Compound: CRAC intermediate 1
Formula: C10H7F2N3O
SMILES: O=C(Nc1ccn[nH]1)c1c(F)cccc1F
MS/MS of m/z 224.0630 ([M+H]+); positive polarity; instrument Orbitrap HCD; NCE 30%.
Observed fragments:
Peak m/z            relative abundance
---------------------------------------
85.0394             3
110.0348            20
141.0146            23
206.0528            100
224.0635            20
